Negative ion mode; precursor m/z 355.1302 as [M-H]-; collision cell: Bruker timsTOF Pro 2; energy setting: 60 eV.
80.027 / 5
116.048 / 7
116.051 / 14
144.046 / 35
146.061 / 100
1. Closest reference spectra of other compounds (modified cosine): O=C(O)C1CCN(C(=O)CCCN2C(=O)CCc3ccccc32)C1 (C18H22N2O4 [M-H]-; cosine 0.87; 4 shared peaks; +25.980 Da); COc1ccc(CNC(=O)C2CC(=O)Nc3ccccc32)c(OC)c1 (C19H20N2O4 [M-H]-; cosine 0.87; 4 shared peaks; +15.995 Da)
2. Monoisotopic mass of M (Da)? 356.1372
3. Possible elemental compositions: C19H20N2O5 (+0.7 ppm), C11H21F5N2O5 (+1.2 ppm), C15H24F3O4P (+2.9 ppm), C17H17FN6O2 (-6.2 ppm), C12H25N2O8P (+7.4 ppm); 84 CHNOPSFCl formulas within 10 ppm
4. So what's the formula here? C19H20N2O5
5. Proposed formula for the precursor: C19H19N2O5-
6. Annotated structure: Cc1oc(CNC(=O)CCN2C(=O)CCc3ccccc32)cc1C(=O)O
